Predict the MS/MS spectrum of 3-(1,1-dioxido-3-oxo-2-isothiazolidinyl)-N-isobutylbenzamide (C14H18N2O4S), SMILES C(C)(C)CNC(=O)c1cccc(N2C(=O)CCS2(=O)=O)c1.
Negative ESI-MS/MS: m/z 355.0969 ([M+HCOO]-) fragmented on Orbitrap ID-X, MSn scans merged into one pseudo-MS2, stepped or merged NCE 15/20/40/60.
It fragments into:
41.9984 46
44.9976 131
80.9651 78
92.0505 93
146.0610 155
191.1188 119
245.1293 999
327.1016 70
